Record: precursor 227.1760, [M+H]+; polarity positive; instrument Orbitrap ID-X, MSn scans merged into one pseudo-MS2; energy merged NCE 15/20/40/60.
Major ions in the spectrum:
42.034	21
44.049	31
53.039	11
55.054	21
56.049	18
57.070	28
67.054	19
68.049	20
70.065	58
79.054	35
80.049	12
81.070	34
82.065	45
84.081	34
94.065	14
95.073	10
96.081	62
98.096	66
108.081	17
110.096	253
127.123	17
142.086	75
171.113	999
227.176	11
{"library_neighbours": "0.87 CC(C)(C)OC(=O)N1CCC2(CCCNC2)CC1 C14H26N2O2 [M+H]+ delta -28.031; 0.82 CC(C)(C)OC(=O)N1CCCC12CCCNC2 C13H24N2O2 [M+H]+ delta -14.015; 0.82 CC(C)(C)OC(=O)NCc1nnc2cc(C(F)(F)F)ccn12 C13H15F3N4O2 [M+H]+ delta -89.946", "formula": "C12H22N2O2", "diagnostic_ions": "84.081 = tetrahydropyridinium (piperidine type), 57.070 = butyl cation", "name": "tert-butyl 2,6-diazaspiro[3.5]nonane-6-carboxylate", "smiles": "CC(C)(C)OC(=O)N1CCCC2(CNC2)C1"}
